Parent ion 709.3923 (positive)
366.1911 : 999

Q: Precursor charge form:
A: [2M+Na]+
Q: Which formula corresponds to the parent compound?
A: C18H25N5O2
Q: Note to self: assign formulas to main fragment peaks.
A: 366.1911 C18H25N5NaO2+
Q: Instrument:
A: Bruker timsTOF Pro 2
Q: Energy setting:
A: 40 eV
Q: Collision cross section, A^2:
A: 255.1
